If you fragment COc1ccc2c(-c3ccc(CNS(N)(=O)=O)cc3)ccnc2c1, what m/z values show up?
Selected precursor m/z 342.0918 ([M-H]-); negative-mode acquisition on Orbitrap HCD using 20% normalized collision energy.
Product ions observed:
-----
61.9701[8]
79.9806[100]
-----
